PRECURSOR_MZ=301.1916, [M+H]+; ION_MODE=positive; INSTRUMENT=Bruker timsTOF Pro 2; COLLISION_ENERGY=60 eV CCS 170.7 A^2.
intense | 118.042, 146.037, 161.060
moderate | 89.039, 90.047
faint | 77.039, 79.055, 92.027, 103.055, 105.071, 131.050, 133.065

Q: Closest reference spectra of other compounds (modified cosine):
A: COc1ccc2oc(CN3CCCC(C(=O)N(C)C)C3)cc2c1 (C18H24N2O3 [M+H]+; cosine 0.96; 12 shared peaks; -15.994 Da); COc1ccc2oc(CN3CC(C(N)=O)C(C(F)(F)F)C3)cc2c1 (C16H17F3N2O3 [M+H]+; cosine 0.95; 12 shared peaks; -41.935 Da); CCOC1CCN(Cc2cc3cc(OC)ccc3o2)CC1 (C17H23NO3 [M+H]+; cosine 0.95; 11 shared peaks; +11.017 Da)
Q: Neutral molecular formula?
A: C18H24N2O2
Q: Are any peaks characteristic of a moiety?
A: 77.039 = phenyl
Q: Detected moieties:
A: methoxy, secondary amine, tertiary amine, benzene ring, pyrrolidine, furan
Q: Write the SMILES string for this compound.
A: COc1ccc2oc(CNCC3CCN(C4CC4)C3)cc2c1
